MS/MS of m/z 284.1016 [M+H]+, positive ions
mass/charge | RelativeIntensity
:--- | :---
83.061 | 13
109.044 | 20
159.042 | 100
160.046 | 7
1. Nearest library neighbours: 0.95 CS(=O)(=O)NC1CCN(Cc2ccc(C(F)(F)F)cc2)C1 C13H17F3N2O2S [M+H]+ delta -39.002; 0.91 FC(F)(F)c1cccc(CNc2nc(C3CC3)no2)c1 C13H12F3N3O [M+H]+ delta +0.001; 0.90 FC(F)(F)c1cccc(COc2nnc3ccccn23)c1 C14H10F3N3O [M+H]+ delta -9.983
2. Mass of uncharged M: 283.0932
3. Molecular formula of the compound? C13H12F3N3O
4. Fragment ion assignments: 159.042 C8H6F3+; 109.044 C7H6F+; 83.061 C4H7N2+
5. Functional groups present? amide; benzene ring; pyrazole; trifluoromethyl
6. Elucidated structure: Cn1nccc1C(=O)NCc1ccc(C(F)(F)F)cc1
7. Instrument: Bruker timsTOF Pro 2
8. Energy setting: 40 eV
